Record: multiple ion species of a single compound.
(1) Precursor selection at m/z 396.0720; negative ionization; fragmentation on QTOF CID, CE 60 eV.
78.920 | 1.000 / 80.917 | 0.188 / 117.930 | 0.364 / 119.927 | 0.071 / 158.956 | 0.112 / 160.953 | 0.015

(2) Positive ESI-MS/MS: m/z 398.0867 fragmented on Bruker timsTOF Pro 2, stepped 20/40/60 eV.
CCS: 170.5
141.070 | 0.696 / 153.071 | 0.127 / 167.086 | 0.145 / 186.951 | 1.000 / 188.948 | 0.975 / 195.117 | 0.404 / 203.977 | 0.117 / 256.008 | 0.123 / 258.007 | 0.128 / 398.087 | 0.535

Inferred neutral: 397.0793 from 396.0720 as [M-H]-; 397.0794 from 398.0867 as [M+H]+
formula	C20H20BrN3O
fragments	from the [M-H]- precursor, 158.956 C4H4BrN2-; 78.920 Br-
smiles	Cc1n[nH]c(C(=O)N2CCCC2Cc2cccc3ccccc23)c1Br
